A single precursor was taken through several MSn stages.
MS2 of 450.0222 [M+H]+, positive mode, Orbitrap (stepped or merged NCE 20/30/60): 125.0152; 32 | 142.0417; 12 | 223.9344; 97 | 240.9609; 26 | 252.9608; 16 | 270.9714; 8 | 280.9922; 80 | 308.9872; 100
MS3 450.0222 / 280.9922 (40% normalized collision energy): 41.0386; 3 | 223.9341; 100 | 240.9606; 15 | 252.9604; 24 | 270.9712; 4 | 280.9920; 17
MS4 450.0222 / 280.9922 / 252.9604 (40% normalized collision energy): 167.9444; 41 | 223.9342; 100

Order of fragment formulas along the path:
C19H18BrClN3O3+, minus C8H8ClNO gives C11H10BrN2O2+, minus C2H4 gives C9H6BrN2O2+
1. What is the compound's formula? C19H17BrClN3O3
2. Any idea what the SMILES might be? O=C(CCCn1c(=O)[nH]c2ccc(Br)cc2c1=O)NCc1cccc(Cl)c1
